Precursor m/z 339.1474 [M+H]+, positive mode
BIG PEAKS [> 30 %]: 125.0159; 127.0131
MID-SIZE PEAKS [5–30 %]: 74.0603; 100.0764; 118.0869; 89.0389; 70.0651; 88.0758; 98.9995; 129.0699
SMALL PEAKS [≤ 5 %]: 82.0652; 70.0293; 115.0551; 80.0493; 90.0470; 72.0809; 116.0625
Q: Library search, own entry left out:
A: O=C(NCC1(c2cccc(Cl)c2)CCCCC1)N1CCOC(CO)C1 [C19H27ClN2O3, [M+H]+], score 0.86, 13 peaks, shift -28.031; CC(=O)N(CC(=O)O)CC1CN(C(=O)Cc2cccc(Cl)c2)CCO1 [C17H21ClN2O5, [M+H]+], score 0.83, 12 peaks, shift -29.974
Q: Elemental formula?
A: C17H23ClN2O3
Q: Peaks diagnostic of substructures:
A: 125.0159 = chlorobenzyl; 100.0764 = methylene-morpholinium
Q: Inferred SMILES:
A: O=C(NCC1(c2ccc(Cl)cc2)CCC1)N1CCOC(CO)C1
Q: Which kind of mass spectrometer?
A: Bruker timsTOF Pro 2
Q: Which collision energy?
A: 60 eV
Q: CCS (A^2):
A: 170.2
